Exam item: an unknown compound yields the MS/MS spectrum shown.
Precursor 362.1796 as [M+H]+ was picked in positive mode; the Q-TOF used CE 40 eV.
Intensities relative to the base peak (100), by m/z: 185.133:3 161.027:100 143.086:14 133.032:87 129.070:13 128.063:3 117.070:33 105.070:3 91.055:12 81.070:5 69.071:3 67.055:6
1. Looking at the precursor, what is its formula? C20H28NO3S+
2. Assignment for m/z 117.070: C9H9+
3. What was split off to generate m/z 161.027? C14H19N
4. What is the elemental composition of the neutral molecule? C20H27NO3S
5. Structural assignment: O=C(C1CCS(=O)(=O)CC1)N1CC2(CCCCC2)C1c1ccccc1
